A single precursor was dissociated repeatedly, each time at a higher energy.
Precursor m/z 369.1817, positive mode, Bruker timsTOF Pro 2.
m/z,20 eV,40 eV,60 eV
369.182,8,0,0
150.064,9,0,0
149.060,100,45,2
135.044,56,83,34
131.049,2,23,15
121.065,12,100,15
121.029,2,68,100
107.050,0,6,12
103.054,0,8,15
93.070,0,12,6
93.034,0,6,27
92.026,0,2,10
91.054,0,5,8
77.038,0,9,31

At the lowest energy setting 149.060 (C9H9O2+) is the base peak; at the highest, 121.029 (C7H5O2+) is.
By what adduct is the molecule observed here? [M+H]+
Annotate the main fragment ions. 149.060 C9H9O2+; 135.044 C8H7O2+; 131.049 C9H7O+; 121.065 C8H9O+; 121.029 C7H5O2+; 107.050 C7H7O+; 103.054 C8H7+; 93.070 C7H9+
Neutral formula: C21H24N2O4
What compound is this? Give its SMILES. CCOc1ccccc1C(=O)N1CCN(C(=O)c2ccc(OC)cc2)CC1
Proposed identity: 1-(2-ethoxybenzoyl)-4-(4-methoxybenzoyl)piperazine
